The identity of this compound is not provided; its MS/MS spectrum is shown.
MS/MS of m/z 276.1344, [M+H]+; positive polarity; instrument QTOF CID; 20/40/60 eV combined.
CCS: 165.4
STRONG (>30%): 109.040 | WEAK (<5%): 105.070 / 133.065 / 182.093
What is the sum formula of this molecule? C14H17N3O3
2D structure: Cn1cc(C(=O)NCC(O)COc2ccccc2)cn1
